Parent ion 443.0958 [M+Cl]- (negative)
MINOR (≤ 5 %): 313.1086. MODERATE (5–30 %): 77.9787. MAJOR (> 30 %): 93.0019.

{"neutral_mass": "408.1268", "formula": "C18H21FN4O4S", "smiles": "CN1C(=O)CC(CNC(=O)CS(C)(=O)=O)C1c1cnn(-c2ccc(F)cc2)c1", "instrument": "Bruker timsTOF Pro 2", "collision_energy": "40 eV", "ccs": "280.7"}
